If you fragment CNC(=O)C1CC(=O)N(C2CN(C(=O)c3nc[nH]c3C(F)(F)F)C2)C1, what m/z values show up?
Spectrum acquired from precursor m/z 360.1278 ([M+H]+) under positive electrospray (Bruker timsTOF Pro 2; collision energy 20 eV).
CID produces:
- +++ [> 30 %]: 181.098 [C9H13N2O2+] / 218.054 [C8H7F3N3O+] / 360.128 [C14H17F3N5O3+]
- ++ [5–30 %]: 126.056 / 155.082 / 199.108 / 320.116 [C14H15FN5O3+] / 340.122 [C14H16F2N5O3+]
